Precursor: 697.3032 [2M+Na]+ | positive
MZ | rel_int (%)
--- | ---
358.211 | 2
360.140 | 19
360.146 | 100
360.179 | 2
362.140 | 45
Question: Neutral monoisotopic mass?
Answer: 337.1557
Question: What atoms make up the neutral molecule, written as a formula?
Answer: C17H24ClN3O2
Question: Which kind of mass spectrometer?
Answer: Bruker timsTOF Pro 2
Question: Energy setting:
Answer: 20 eV
Question: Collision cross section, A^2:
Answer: 273.1
